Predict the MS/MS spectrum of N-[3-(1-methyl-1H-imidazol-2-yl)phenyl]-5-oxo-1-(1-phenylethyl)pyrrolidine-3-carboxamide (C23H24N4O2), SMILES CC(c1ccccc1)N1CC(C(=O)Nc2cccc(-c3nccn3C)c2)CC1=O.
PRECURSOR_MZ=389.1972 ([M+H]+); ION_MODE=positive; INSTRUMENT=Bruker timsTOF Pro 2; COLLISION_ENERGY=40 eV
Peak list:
**intense, >30%** 105.0703; 228.1137; 256.1086; 285.1352
**moderate, 5-30%** 79.0550; 103.0546; 174.1031; 268.1087
**faint, <5%** 77.0393; 389.1979
CCS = 189.0
